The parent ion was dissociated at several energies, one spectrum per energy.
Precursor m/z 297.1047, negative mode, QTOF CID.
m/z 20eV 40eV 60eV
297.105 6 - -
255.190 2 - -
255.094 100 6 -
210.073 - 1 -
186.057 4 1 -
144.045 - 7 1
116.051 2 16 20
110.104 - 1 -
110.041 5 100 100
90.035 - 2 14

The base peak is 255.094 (C15H12FN2O-) when the collision energy is low and 110.041 (C6H5FN-) when it is high.
ADDUCT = [M-H]-
FRAGMENTS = 255.094 C15H12FN2O-, 116.051 C8H6N-, 110.041 C6H5FN-, 90.035 C6H4N-
FORMULA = C17H15FN2O2
SMILES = c1cccc2c1CC(C(=O)Nc1ccc(F)cc1)N2C(C)=O
